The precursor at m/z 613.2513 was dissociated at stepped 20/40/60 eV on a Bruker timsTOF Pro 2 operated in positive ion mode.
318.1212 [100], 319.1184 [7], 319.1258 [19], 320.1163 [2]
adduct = [2M+Na]+
neutral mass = 295.1321
formula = C17H17N3O2
fragments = 318.1212 C17H17N3NaO2+
